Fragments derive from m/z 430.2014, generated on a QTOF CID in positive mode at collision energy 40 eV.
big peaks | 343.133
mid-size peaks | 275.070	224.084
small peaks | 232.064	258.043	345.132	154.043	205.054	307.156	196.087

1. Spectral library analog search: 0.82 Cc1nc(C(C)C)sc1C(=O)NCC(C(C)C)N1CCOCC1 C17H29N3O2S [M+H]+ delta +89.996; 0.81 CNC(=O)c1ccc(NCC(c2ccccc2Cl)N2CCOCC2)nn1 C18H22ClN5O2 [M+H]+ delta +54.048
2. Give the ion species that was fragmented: [M+H]+
3. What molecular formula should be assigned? C22H28ClN5O2
4. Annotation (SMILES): O=C(NC1CCCC1)c1ccc(NCC(c2ccccc2Cl)N2CCOCC2)nn1
